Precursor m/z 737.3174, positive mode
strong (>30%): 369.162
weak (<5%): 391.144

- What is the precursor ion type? [2M+H]+
- Mass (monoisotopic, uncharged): 368.1548
- State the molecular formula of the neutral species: C18H22F2N2O4
- Key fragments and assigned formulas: 369.162 C18H23F2N2O4+
- Which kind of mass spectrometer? Bruker timsTOF Pro 2
- Which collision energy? 20 eV
- Collision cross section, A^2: 258.6
